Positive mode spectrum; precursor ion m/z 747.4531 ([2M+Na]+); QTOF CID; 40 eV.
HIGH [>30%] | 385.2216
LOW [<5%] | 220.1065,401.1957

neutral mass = 362.2318
formula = C19H30N4O3
precursor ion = C38H60N8NaO6+
fragments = 385.2216 C19H30N4NaO3+
groups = amide, methoxy, tertiary amine, urea, benzene ring, piperazine
smiles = CC(c1ccccc1OC)N(C)C(=O)NCCC(=O)N1CCN(C)CC1
